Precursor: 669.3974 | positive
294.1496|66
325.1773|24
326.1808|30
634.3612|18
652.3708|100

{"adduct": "[M+NH4]+", "formula": "C34H53NO11", "precursor_ion": "C34H57N2O11+", "fragments": "652.3708 C34H54NO11+; 634.3612 C34H52NO10+; 294.1496 C19H20NO2+", "class": "Benzenoids / Phenanthrenes and derivatives", "smiles": "C=CCN1CCC23c4c5ccc(O)c4OC2C(OCCOCCOCCOCCOCCOCCOCCOC)CCC3(O)C1C5", "name": "Naloxegol", "instrument": "Orbitrap ID-X", "collision_energy": "NCE 20%"}
